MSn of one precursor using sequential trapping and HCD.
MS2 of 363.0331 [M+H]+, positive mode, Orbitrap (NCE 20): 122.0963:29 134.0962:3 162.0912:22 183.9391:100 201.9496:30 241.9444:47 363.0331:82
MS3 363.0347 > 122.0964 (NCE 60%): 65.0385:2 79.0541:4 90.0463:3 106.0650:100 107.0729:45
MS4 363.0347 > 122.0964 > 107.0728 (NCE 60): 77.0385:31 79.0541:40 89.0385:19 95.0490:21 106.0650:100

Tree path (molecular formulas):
C16H16BrN2O3+ -(C8H4BrNO3)-> C8H12N+ -(CH3)-> C7H9N+
formula	C16H15BrN2O3
smiles	Cc1cccc(N(C)C(=O)COC(=O)c2cncc(Br)c2)c1
